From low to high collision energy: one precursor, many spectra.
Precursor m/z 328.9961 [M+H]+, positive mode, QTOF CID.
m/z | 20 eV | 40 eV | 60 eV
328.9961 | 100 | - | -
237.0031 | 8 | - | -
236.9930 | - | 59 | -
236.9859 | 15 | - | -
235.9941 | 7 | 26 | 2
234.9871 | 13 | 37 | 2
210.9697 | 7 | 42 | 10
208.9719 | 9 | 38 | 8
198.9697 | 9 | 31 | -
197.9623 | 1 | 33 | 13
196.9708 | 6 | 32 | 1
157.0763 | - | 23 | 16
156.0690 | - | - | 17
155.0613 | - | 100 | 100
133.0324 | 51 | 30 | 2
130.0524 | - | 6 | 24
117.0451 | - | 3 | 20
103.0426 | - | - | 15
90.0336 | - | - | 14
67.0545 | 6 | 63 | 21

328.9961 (C12H14BrN2O2S+) rules the low-energy spectrum, and 155.0613 (C10H7N2+) rules the high-energy one.
Main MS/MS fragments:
235.9941 C10H9BrN2+; 234.9871 C10H8BrN2+; 208.9719 C8H6BrN2+; 196.9708 C7H6BrN2+; 157.0763 C10H9N2+; 156.0690 C10H8N2+; 155.0613 C10H7N2+; 133.0324 C5H9O2S+
Identify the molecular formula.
C12H13BrN2O2S
Structural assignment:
N#Cc1cc(Br)ccc1NCC1CCCS1(=O)=O
